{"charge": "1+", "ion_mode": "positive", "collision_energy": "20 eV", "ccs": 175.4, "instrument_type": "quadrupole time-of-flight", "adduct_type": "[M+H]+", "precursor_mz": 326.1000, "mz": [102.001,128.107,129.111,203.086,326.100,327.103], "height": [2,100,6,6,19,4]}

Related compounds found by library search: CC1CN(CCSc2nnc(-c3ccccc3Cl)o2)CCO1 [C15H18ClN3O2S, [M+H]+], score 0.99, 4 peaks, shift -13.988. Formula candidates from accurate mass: C14H19N3O2S2 (+2.6 ppm), C12H16N5O4P (-3.9 ppm), C11H20F5NS2 (-9.3 ppm); 62 CHNOPSFCl formulas within 10 ppm. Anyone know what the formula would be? C14H19N3O2S2. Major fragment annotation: 128.107 C7H14NO+. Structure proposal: O1CCN(CCSc2nnc(-c3sccc3C)o2)CC1C.
